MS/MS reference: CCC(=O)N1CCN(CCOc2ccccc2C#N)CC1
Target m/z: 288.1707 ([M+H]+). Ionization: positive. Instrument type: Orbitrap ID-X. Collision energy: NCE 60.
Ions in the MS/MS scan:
> (232.145, 17) [C13H18N3O+]
> (189.102, 56) [C11H13N2O+]
> (146.060, 43) [C9H8NO+]
> (126.091, 33) [C7H12NO+]
> (86.084, 47) [C4H10N2+]
> (85.076, 100) [C4H9N2+]
> (84.068, 26) [C4H8N2+]
> (71.073, 28) [C4H9N+]
> (70.065, 75) [C4H8N+]
> (57.033, 47) [C3H5O+]
> (56.049, 45) [C3H6N+]
> (44.049, 36) [C2H6N+]
